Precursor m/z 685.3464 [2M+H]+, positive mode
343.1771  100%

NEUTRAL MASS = 342.1692
FORMULA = C18H22N4O3
FRAGMENTS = 343.1771 C18H23N4O3+
INSTRUMENT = Bruker timsTOF Pro 2
COLLISION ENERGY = 20 eV
CCS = 256.8
